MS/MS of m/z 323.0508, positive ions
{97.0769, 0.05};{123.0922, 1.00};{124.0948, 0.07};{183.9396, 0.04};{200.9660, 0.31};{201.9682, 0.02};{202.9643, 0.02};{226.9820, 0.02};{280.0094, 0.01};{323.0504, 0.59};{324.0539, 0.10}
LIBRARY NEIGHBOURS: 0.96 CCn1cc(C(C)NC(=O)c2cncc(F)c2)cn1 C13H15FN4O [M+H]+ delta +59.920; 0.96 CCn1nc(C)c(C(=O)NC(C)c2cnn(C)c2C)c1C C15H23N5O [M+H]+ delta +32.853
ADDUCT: [M+H]+
FORMULA: C13H15BrN4O
PRECURSOR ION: C13H16BrN4O+
GROUPS: amide, pyridine, pyrazole, aryl bromide
SMILES: c1ncc(C(=O)NC(C)c2cnn(C)c2C)cc1Br
INSTRUMENT: Bruker timsTOF Pro 2
COLLISION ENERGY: 20 eV
CCS: 175.3
